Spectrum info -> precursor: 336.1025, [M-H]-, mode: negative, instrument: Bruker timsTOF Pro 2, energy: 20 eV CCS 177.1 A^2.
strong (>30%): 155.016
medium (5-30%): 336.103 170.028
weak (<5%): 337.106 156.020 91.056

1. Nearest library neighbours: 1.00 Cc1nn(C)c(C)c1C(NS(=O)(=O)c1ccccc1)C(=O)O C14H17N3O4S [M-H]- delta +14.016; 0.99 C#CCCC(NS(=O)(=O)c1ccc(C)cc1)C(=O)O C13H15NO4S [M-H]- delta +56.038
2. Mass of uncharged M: 337.1096
3. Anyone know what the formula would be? C15H19N3O4S
4. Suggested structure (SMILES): Cc1ccc(S(=O)(=O)NC(C(=O)O)c2c(C)nn(C)c2C)cc1
